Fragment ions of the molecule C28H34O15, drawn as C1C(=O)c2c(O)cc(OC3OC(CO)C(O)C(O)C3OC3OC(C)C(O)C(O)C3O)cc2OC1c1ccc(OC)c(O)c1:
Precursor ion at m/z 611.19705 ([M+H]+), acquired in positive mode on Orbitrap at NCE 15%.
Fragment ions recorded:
(71.04885, 3) [C4H7O+]
(85.02812, 7) [C4H5O2+]
(129.05440, 10) [C6H9O3+]
(147.06505, 4) [C6H11O4+]
(281.06635, 3) [C13H13O7+]
(303.08682, 100) [C16H15O6+]
(345.09735, 6) [C18H17O7+]
(369.09744, 3) [C20H17O7+]
(413.12412, 4) [C22H21O8+]
(431.13473, 4) [C22H23O9+]
(449.14517, 4) [C22H25O10+]
(465.13885, 5) [C22H25O11+]
